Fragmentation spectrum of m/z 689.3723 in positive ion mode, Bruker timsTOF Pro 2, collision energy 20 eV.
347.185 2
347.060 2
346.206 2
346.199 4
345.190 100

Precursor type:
[2M+H]+
Give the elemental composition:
C16H23F3N4O
